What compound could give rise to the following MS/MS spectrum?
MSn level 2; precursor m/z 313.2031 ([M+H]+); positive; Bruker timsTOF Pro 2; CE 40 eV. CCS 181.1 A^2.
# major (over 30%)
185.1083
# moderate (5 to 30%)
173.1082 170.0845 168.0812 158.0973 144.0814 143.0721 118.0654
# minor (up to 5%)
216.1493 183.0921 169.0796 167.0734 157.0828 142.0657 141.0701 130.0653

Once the [M+H]+ adduct is accounted for, M = 313.2031 - 1.0073 = 312.1958 Da.
Formula: C18H24N4O, +2.6 ppm, RDBE 9 (one of 19 candidates at 10 ppm).
Sub-formulas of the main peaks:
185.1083 C12H13N2+, loss of C6H12N2O
173.1082 C11H13N2+, loss of C7H12N2O
170.0845 C11H10N2+, loss of C7H15N2O
168.0812 C12H10N+, loss of C6H15N3O
The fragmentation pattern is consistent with c1(C)nn(-c2ccccc2)c(C)c1CN(C)C(=O)NCC1CC1, formula C18H24N4O.
